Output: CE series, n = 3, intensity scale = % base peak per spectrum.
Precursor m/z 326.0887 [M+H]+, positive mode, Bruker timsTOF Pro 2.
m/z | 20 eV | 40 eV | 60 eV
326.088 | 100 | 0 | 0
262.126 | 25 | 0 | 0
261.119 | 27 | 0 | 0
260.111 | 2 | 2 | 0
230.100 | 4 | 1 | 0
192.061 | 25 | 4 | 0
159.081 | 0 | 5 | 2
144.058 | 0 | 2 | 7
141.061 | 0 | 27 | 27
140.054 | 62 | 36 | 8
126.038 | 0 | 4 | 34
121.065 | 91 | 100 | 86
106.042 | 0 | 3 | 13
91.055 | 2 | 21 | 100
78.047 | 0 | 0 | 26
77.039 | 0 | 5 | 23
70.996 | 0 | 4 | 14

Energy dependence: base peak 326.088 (C15H20NO3S2+) at low CE -> 91.055 (C7H7+) at high CE.
Which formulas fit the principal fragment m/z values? 141.061 C7H11NS+, 140.054 C7H10NS+, 126.038 C6H8NS+, 121.065 C8H9O+, 106.042 C7H6O+, 91.055 C7H7+, 78.047 C6H6+, 77.039 C6H5+. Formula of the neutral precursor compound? C15H19NO3S2. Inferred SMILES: COc1cccc(CS(=O)(=O)Cc2csc(C(C)C)n2)c1.
